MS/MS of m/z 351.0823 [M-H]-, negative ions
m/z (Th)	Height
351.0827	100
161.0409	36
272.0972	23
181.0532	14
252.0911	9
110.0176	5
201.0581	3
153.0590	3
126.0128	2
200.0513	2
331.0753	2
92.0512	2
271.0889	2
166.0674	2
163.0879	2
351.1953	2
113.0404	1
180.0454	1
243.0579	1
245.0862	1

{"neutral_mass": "352.0893", "formula": "C16H17FN2O4S", "smiles": "CCNC(=O)c1ccc(NS(=O)(=O)c2ccc(OC)cc2F)cc1", "instrument": "Bruker timsTOF Pro 2", "collision_energy": "stepped 20/40/60 eV", "ccs": "186.8"}
